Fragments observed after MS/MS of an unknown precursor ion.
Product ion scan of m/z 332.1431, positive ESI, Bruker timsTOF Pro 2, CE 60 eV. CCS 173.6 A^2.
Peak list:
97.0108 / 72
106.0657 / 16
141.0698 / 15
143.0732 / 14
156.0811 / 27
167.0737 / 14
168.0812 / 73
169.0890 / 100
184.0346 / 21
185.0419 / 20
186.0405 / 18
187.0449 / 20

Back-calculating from [M+H]+, 332.1431 - 1.0073 yields a neutral mass of 331.1358 Da.
Entry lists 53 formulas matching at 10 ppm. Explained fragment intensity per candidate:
C8H23FN7O2PS +0.8 ppm, 78%
C17H21N3O2S +1.1 ppm, 96%
C10H18FN9OS +5.8 ppm, 96%
C19H19F2NO2 -7.7 ppm, 73%
Candidate C17H21N3O2S preferred (+1.1 ppm, RDBE 9); candidates such as C10H18FN9OS achieve the same coverage only with more heteroatom kinds.
Product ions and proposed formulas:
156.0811 C11H10N+, loss of C6H12N2O2S
143.0732 C10H9N+, loss of C7H13N2O2S
106.0657 C7H8N+, loss of C10H14N2O2S
97.0108 C5H5S+, loss of C12H17N3O2
Our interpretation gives N-{3-[({[(thiophen-2-yl)methyl]carbamoyl}amino)methyl]phenyl}butanamide (C17H21N3O2S): CCCC(=O)Nc1cccc(CNC(=O)NCc2cccs2)c1
